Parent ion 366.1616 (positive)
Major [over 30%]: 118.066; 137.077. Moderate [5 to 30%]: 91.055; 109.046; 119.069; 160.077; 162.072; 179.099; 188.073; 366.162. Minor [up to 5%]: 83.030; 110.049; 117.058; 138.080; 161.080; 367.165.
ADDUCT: [M+H]+
FORMULA: C21H20FN3O2
FRAGMENTS: 179.099 C10H12FN2+, 137.077 C9H10F+, 109.046 C7H6F+
RDBE: 13
GROUPS: amide, benzene ring, aryl fluoride
SMILES: CC(=O)N1c2ccccc2CC1c1nc(C(C)(C)c2cccc(F)c2)no1
NAME: 1-[(2S)-2-{3-[2-(3-fluorophenyl)propan-2-yl]-1,2,4-oxadiazol-5-yl}-2,3-dihydro-1H-indol-1-yl]ethan-1-one
INSTRUMENT: Bruker timsTOF Pro 2
COLLISION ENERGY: stepped 20/40/60 eV
CCS: 182.9
